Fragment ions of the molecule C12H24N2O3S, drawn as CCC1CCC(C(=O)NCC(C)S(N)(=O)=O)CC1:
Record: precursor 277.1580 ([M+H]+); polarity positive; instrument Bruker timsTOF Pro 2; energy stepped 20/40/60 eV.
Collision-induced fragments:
strong (>30%): 111.1171 [C8H15+] 139.0539 [C3H11N2O2S+]
medium (5-30%): 69.0709 [C5H9+] 196.1699 [C12H22NO+] 260.1325 [C12H22NO3S+] 277.1582 [C12H25N2O3S+]
weak (<5%): 122.0277 [C3H8NO2S+] 139.1121 [C9H15O+]
